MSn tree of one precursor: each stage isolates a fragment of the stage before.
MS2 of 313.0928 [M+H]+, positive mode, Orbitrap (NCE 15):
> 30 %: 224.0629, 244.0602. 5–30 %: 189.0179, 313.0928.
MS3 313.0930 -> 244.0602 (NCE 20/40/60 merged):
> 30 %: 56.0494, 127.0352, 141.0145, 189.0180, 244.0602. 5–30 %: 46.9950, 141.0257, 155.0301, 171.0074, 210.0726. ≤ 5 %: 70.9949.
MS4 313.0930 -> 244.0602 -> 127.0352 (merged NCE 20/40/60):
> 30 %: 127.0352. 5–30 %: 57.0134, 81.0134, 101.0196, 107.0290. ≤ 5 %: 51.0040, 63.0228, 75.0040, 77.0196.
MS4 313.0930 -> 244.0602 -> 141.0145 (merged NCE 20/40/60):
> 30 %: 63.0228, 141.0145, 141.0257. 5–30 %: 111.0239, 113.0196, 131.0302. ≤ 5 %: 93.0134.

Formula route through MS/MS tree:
C13H15F2N4OS+ -(C2H3N3)-> C11H12F2NOS+ -(C4H7NOS)-> C7H5F2+
C13H15F2N4OS+ -(C2H3N3)-> C11H12F2NOS+ -(C4H9NS)-> C7H3F2O+
FORMULA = C13H14F2N4OS
SMILES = CC(C(N)=S)C(O)(Cn1cncn1)c1cc(F)ccc1F
